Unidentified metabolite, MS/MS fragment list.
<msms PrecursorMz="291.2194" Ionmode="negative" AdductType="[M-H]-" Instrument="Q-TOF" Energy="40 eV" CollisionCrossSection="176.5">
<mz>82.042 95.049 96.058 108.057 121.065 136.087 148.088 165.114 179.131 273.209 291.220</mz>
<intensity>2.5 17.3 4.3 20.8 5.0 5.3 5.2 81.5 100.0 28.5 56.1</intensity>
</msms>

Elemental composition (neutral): C16H28N4O. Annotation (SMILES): Cc1nc(C2CCCCN2CC2(O)CCC(C)CC2)n[nH]1.
